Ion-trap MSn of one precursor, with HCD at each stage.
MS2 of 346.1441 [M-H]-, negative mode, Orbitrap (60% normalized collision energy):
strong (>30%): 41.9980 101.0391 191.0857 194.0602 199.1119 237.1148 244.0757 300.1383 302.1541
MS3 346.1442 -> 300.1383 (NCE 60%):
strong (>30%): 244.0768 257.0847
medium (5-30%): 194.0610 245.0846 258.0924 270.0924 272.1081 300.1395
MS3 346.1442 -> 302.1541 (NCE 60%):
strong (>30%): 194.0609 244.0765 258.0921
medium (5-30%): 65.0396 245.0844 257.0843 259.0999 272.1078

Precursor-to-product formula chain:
C22H20NO3- -(CH2O2)-> C21H18NO-
C22H20NO3- -(CO2)-> C21H20NO-
Formula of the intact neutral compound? C22H21NO3. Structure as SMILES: CCCCc1c(O)[nH]c(-c2ccccc2)c(C(=O)c2ccccc2)c1=O.
